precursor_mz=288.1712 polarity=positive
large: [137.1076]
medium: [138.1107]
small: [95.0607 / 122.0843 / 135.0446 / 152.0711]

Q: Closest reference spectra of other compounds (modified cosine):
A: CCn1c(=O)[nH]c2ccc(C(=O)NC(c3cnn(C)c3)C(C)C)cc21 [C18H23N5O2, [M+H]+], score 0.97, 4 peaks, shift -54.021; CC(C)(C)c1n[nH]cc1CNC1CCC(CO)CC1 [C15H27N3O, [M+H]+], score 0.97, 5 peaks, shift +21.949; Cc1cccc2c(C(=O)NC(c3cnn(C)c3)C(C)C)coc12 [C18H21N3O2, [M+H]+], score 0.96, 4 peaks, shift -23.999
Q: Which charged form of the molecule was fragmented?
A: [M+H]+
Q: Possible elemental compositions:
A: C16H21N3O2 (+1.9 ppm), C13H22FN3O3 (-2.1 ppm), C14H26NO3P (-3.9 ppm), C11H22ClN7 (+4.9 ppm), C13H25N3O2S (-9.8 ppm); 14 CHNOPSFCl formulas within 10 ppm
Q: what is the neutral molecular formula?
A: C16H21N3O2
Q: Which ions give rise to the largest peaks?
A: 137.1076 C8H13N2+, 135.0446 C8H7O2+
Q: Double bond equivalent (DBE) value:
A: 8
Q: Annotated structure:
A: CC(C)(C)c1n[nH]cc1CNCc1cccc2c1OCO2
Q: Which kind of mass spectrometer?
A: Bruker timsTOF Pro 2
Q: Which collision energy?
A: 20 eV
Q: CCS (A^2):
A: 170.4
